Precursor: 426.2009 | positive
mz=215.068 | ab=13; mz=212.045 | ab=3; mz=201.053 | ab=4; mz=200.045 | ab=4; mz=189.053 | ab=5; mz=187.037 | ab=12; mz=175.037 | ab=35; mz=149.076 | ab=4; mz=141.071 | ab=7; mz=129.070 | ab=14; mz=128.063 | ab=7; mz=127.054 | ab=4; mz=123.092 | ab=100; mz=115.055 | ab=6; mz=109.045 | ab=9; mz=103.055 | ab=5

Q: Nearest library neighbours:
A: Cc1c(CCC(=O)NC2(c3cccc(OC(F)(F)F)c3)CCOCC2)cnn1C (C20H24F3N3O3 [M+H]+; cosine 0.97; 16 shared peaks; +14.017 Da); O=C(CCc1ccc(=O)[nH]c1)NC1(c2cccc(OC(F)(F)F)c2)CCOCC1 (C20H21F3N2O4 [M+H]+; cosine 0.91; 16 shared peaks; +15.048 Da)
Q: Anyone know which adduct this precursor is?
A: [M+H]+
Q: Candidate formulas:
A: C12H28F4N7O3P (+2.1 ppm), C21H26F3N3O3 (+2.3 ppm), C18H30ClF6NO (+3.8 ppm), C12H30ClF2N7O5 (-6.8 ppm); 118 CHNOPSFCl formulas within 10 ppm
Q: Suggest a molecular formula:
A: C21H26F3N3O3
Q: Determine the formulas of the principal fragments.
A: 215.068 C11H10F3O+; 201.053 C10H8F3O+; 189.053 C9H8F3O+; 187.037 C9H6F3O+; 175.037 C8H6F3O+; 129.070 C10H9+; 127.054 C10H7+
Q: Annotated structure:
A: Cc1n[nH]c(C)c1C(C)CC(=O)NC1(c2cccc(OC(F)(F)F)c2)CCOCC1
Q: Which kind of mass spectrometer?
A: Bruker timsTOF Pro 2
Q: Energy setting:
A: 60 eV
Q: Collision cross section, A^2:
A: 191.3
